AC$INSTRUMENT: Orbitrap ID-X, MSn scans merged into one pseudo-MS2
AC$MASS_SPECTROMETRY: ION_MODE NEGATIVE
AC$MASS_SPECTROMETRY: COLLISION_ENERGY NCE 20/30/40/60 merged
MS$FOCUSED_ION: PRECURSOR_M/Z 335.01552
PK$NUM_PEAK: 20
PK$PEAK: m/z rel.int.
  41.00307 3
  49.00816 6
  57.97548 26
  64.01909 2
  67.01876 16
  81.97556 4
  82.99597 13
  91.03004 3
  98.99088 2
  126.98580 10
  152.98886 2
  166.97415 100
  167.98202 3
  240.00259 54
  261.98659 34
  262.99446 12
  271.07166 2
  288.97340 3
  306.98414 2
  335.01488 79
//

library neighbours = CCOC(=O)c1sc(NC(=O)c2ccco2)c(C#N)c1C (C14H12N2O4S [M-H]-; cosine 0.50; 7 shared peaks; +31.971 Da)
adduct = [M-H]-
formula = C14H12N2O4S2
precursor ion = C14H11N2O4S2-
fragments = 261.98659 C11H6N2O2S2-; 240.00259 C9H8N2O2S2-; 166.97415 C6H3N2S2-; 67.01876 C4H3O-; 57.97548 CNS-
smiles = CCOC(=O)c1sc(NC(=O)c2ccco2)c(SC#N)c1C
